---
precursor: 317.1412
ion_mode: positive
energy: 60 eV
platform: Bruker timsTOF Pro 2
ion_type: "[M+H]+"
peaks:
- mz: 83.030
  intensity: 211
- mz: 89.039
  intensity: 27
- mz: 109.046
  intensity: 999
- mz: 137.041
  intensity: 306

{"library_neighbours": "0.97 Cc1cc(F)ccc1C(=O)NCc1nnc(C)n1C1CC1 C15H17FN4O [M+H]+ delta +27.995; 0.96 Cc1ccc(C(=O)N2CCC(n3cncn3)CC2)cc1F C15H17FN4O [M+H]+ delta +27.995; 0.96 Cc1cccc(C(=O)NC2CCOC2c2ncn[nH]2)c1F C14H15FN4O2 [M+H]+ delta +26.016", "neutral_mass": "316.1336", "formula": "C16H17FN4O2", "precursor_ion": "C16H18FN4O2+", "fragments": "137.041 C8H6FO+, 109.046 C7H6F+", "smiles": "Cc1cc(C(=O)NC2CCN(c3cnn(C)c3)C2=O)ccc1F"}
